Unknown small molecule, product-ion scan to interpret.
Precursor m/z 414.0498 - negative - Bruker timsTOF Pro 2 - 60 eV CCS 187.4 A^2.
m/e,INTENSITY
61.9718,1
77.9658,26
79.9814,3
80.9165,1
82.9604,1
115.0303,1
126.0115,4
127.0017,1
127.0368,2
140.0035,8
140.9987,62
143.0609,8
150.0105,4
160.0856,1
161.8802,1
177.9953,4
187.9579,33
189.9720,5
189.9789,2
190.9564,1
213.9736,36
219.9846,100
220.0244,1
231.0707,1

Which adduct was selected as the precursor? [M-H]-
What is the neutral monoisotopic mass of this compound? 415.0569
What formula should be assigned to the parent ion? C17H15ClF2N3O3S-
Top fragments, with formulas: 219.9846 C7H7ClNO3S-; 213.9736 C8H5ClNO2S-; 187.9579 C6H3ClNO2S-
Looking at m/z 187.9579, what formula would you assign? C6H3ClNO2S-
m/z 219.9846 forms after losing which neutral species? C10H8F2N2
Molecular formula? C17H16ClF2N3O3S
Ring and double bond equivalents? 10
Structural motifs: methoxy; sulfonamide; benzene ring; imidazole; aryl chloride
Structure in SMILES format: COc1cc(Cl)ccc1S(=O)(=O)NC(C)c1nc2ccccc2n1C(F)F
Annotated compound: 4-chloro-N-{1-[1-(difluoromethyl)-1H-1,3-benzodiazol-2-yl]ethyl}-2-methoxybenzene-1-sulfonamide
